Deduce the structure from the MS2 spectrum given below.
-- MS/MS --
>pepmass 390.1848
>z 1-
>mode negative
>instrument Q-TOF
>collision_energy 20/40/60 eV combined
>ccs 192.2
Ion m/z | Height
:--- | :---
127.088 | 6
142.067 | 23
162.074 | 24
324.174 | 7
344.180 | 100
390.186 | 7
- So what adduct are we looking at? [M+HCOO]-
- Composition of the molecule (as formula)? C16H25F2N3O3
- Can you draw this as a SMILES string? CC(=O)N1CCN(C(=O)CCNC(=O)C2CCC(F)(F)CC2)CC1
